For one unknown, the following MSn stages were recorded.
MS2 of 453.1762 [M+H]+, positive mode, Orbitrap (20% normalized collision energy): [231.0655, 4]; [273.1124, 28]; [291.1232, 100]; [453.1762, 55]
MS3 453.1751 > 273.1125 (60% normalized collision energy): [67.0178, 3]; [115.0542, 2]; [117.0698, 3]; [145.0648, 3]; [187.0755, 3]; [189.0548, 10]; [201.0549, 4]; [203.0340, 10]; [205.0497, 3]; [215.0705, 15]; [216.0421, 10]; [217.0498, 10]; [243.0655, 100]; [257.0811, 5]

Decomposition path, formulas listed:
C22H29O10+ -(C6H12O6)-> C16H17O4+
1. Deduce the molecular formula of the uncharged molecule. C22H28O10
2. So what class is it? 1-benzopyrans
3. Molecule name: 5-O-Methylvisammioside
4. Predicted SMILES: COc1c2c(cc3oc(C)cc(=O)c13)OC(C(C)(C)OC1OC(CO)C(O)C(O)C1O)C2
